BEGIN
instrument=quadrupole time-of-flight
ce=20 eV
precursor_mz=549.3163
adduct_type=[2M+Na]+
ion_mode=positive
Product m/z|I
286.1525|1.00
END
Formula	C14H21N3O2
